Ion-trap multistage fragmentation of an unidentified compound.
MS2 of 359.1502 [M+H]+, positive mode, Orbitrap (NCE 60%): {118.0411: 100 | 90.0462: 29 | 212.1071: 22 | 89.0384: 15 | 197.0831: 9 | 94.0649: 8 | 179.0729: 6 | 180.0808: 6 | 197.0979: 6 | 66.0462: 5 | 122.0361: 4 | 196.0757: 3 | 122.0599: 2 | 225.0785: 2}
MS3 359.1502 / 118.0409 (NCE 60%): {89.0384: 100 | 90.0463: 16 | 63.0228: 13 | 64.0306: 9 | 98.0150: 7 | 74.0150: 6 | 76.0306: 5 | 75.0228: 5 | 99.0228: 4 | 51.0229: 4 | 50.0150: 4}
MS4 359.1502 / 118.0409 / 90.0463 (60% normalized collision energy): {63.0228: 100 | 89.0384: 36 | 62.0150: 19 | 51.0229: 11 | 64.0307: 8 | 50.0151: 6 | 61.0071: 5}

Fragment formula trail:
C21H19N4O2+, minus C15H15NO2 gives C6H4N3+
FORMULA: C21H18N4O2
SMILES: COc1ccccc1NC(=O)c1ccc(Cn2nnc3ccccc32)cc1
